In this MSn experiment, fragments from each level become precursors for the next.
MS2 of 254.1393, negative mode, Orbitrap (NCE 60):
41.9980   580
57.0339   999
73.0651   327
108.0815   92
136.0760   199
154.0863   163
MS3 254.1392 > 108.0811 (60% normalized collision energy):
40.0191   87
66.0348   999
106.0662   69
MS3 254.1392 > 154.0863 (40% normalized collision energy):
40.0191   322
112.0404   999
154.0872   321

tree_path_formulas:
C13H20NO4- -(C6H10O4)-> C7H10N-
C13H20NO4- -(C5H8O2)-> C8H12NO2-
- Note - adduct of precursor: [M-H]-
- Which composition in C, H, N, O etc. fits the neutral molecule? C13H21NO4
- Propose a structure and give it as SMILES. C=CCC1(C(=O)O)CCCN1C(=O)OC(C)(C)C
